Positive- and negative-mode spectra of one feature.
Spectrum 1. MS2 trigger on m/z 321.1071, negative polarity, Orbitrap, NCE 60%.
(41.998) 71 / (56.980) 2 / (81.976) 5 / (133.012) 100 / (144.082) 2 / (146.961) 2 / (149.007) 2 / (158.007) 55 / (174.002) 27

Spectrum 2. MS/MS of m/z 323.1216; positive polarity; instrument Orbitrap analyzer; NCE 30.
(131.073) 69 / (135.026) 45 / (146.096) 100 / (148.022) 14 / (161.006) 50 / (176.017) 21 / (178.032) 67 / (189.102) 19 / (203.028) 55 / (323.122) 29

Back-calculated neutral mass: 322.1144 from 321.1071 as [M-H]-, 322.1143 from 323.1216 as [M+H]+.
1. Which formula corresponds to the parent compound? C19H18N2OS
2. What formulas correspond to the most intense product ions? from the [M+H]+ precursor, 203.028 C10H7N2OS+; 178.032 C9H8NOS+; 161.006 C9H5OS+; 146.096 C10H12N+; 131.073 C9H9N+
3. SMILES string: c1cccc2c(C(=O)NN=Cc3c(C)cc(C)cc3C)csc12
